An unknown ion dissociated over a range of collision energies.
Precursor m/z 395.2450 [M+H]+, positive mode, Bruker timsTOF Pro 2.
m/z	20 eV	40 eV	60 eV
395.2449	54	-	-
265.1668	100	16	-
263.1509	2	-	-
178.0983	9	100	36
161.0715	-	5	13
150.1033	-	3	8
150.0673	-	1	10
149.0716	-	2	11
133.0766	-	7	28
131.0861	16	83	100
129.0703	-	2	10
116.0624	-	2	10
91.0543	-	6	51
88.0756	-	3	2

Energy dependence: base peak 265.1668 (C13H21N4O2+) at low CE -> 131.0861 (C10H11+) at high CE.
formula	C23H30N4O2
smiles	O=C(c1c[nH]nc1C1CCCN(C2CCCc3ccccc32)C1)N1CCOCC1
name	4-{3-[1-(1,2,3,4-tetrahydronaphthalen-1-yl)piperidin-3-yl]-1H-pyrazole-4-carbonyl}morpholine
